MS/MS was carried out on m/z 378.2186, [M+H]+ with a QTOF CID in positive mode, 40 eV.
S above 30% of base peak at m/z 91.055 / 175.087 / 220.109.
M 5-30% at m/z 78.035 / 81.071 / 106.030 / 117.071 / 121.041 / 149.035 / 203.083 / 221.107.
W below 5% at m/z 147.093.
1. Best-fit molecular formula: C23H27N3O2
2. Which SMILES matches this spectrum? c1cccc(C2CCC(NC(=O)c3cccc(C(=O)N4CCCC4)n3)CC2)c1
